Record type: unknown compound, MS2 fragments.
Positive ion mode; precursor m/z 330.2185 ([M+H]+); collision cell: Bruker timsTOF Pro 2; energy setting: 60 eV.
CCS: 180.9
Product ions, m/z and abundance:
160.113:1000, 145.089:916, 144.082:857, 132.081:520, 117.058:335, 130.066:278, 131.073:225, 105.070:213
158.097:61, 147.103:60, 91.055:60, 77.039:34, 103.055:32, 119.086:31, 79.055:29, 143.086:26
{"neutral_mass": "329.2103", "precursor_ion": "C19H28N3O2+", "fragments": "160.113 C11H14N+; 145.089 C10H11N+; 144.082 C10H10N+; 132.081 C9H10N+; 117.058 C8H7N+", "diagnostic_ions": "91.055 = benzyl/tropylium; 77.039 = phenyl", "formula": "C19H27N3O2", "rdbe": "8", "groups": "amide, aniline nitrogen, benzene ring, piperidine", "smiles": "CC(=O)NC1CCCN(C(=O)CN2CCCc3cc(C)ccc32)C1"}
